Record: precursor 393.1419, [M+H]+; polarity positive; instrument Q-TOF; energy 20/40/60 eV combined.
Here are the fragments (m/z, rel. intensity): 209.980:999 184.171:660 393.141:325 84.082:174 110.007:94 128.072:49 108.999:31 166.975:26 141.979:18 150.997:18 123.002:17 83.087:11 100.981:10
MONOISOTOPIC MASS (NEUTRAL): 392.1341
Annotate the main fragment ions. 209.980 C7H4N3OS2+; 184.171 C11H22NO+; 128.072 C6H10NO2+; 84.082 C5H10N+
What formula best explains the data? C18H24N4O2S2
Which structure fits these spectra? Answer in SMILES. O=C(Nc1nnc(-c2ccsc2)s1)N1CCC(OCC2CCCC2)CC1
What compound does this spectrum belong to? 4-(cyclopentylmethoxy)-N-[5-(thiophen-3-yl)-1,3,4-thiadiazol-2-yl]piperidine-1-carboxamide
